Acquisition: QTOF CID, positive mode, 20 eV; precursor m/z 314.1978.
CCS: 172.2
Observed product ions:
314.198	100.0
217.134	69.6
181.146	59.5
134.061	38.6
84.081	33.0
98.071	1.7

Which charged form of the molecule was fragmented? [M+H]+. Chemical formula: C17H23N5O. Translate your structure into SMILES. Cc1ccc(CC(=O)N2CCCC(n3nc(C)nc3C)C2)cn1.
